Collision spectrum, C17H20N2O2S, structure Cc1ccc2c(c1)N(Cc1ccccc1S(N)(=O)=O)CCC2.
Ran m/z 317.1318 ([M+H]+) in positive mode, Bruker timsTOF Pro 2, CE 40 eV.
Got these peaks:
<ions>
  <pt MZ="147.1048" h="100" label="C10H13N+"/>
  <pt MZ="146.0968" h="42" label="C10H12N+"/>
  <pt MZ="132.0815" h="18" label="C9H10N+"/>
  <pt MZ="208.1125" h="7" label="C15H14N+"/>
  <pt MZ="221.1204" h="3" label="C16H15N+"/>
  <pt MZ="131.0732" h="3" label="C9H9N+"/>
</ions>
Collision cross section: 168.4
